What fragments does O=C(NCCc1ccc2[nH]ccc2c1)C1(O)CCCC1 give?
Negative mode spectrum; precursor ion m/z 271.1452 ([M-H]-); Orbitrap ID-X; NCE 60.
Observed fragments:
major, 30-100%: [83.050 [C5H7O-] 129.058 [C9H7N-] 130.066 [C9H8N-] 159.092 [C10H11N2-]]
moderate, 5-30%: [41.998 [CNO-] 44.014 [CH2NO-] 81.034 [C5H5O-] 128.071 [C6H10NO2-] 161.048]
minor, 0-5%: [92.050 [C6H6N-] 112.020 142.065 [C10H8N-] 144.045 187.088]
